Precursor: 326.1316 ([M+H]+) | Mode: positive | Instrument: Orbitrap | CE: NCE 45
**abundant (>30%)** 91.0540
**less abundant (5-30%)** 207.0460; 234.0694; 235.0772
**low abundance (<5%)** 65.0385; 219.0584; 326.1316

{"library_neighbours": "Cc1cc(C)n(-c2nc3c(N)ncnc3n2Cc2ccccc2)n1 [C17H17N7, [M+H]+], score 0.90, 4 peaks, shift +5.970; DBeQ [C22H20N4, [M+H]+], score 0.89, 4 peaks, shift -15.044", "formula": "C18H19N3OS", "smiles": "Cn1c(NCc2ccccc2)nc2sc3c(c2c1=O)CCCC3"}
